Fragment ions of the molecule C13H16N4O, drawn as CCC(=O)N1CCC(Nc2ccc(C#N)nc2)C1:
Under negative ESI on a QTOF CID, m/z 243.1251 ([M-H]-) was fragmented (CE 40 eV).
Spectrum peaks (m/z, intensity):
MAJOR	118.041 [C6H4N3-]
MODERATE	86.062 [C4H8NO-],91.031 [C5H3N2-],103.030 [C6H3N2-],132.056 [C7H6N3-],142.041 [C8H4N3-],144.057 [C8H6N3-],159.067 [C8H7N4-],187.099 [C10H11N4-]
MINOR	117.047 [C7H5N2-],158.071 [C9H8N3-],185.083 [C10H9N4-]
CCS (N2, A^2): 160.7
